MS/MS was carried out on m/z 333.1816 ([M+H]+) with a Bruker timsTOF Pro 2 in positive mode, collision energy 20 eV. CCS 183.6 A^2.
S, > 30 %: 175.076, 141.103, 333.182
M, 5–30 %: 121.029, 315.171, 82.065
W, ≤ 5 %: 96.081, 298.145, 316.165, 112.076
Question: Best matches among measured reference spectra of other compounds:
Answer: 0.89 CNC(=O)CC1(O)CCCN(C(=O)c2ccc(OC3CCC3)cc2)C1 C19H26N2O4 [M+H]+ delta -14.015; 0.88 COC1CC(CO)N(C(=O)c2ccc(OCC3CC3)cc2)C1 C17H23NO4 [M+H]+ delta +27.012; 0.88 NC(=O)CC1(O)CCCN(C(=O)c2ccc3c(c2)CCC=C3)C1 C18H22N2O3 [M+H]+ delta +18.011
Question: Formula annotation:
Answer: C18H24N2O4
Question: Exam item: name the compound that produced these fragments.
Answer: 2-[1-(4-cyclobutoxybenzoyl)-3-hydroxypiperidin-3-yl]acetamide
Question: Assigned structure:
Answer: c1cc(C(=O)N2CCCC(O)(CC(N)=O)C2)ccc1OC1CCC1
